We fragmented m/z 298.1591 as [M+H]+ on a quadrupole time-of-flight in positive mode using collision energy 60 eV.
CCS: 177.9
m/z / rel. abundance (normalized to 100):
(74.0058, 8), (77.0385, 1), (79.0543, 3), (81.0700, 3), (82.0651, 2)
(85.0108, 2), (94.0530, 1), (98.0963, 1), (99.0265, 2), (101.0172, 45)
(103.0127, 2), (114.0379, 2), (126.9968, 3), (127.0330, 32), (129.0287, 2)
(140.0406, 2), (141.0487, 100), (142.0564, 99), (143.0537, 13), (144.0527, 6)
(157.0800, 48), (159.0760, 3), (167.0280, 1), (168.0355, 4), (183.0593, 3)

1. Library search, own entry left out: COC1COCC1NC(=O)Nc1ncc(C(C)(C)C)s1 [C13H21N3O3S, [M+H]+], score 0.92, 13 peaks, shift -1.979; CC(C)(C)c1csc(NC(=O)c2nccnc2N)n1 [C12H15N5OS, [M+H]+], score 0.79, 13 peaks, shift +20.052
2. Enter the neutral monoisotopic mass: 297.1511
3. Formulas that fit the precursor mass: C9H18F3N7O (-2.3 ppm), C14H23N3O2S (+2.4 ppm), C11H22ClF2N5 (-4.6 ppm), C9H24ClN7S (+5.3 ppm), C11H21F2N3O4 (+6.1 ppm); 21 CHNOPSFCl formulas within 10 ppm
4. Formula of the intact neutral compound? C14H23N3O2S
5. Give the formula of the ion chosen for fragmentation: C14H24N3O2S+
6. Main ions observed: 183.0593 C8H11N2OS+; 168.0355 C7H8N2OS+; 157.0800 C7H13N2S+; 142.0564 C6H10N2S+; 141.0487 C6H9N2S+; 126.9968 C4H3N2OS+; 101.0172 C3H5N2S+
7. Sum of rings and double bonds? 5
8. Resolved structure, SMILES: CC(C)(C)c1cnc(NC(=O)NC2CC(O)C2(C)C)s1
